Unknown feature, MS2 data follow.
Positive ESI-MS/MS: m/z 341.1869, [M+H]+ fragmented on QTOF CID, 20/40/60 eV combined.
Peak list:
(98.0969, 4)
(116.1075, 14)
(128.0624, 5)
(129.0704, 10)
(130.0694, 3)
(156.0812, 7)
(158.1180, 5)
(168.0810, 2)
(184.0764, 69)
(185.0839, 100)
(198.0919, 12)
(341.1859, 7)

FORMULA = C20H24N2O3
SMILES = CC1CN(C(=O)COc2ccc(Nc3ccccc3)cc2)CC(C)O1
